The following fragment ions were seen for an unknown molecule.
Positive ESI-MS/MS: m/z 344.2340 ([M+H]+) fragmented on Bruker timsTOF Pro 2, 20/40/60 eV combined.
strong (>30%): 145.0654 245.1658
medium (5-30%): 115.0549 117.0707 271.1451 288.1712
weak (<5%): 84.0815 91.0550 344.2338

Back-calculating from [M+H]+, 344.2340 - 1.0073 yields a neutral mass of 343.2267 Da.
formula_candidates=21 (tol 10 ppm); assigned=C20H29N3O2; error=+2.2 ppm; rdbe=8
With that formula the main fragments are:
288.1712 C16H22N3O2+, loss of butene (C4H8)
271.1451 C16H19N2O2+, loss of C4H11N
245.1658 C15H21N2O+, loss of C5H9NO
145.0654 C10H9O+, loss of C10H21N3O
117.0707 C9H9+, loss of C11H21N3O2
Substructure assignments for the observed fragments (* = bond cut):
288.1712 *NC(=O)N1CCC(NC(=O)c2ccc3c(c2)CCC3)CC1
271.1451 *C(=O)N1CCC(NC(=O)c2ccc3c(c2)CCC3)CC1
245.1658 *N1CCC(NC(=O)c2ccc3c(c2)CCC3)CC1
145.0654 *C(=O)c1ccc2c(c1)CCC2
The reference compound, CC(C)(C)NC(=O)N1CCC(NC(=O)c2ccc3c(c2)CCC3)CC1, has the formula C20H29N3O2.
